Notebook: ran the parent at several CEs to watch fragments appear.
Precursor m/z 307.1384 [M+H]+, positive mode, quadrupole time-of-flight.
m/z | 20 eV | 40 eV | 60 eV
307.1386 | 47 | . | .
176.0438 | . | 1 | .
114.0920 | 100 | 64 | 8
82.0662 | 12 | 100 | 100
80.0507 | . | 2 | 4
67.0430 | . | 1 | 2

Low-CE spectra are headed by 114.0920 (C6H12NO+); high-CE spectra are headed by 82.0662 (C5H8N+).
{"fragments": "114.0920 C6H12NO+, 82.0662 C5H8N+", "formula": "C12H17F3N4O2", "smiles": "COC1CC(C(=O)Nc2ccn(CC(F)(F)F)n2)N(C)C1"}
